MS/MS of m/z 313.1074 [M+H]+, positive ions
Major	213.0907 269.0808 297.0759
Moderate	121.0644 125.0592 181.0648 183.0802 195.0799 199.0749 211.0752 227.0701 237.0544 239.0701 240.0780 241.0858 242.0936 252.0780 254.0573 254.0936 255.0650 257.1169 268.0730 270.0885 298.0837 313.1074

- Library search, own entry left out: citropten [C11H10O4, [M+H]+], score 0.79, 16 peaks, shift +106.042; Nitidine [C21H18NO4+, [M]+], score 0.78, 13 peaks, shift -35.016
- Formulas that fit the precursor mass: C9H18FN4O5P (+0.8 ppm), C18H16O5 (+1.1 ppm), C10H17F5O5 (+1.6 ppm), C11H14ClFN8 (-4.1 ppm), C12H17N4O4P (+4.4 ppm); 26 CHNOPSFCl formulas within 5 ppm
- Which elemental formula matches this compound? C18H16O5
- Proposed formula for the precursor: C18H17O5+
- Compound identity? 4',6,7-Trimethoxyisoflavone
- Translate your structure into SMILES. o1cc(-c2ccc(OC)cc2)c(=O)c2cc(OC)c(OC)cc12
- Instrument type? Orbitrap ID-X
- Energy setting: 60% (normalized)
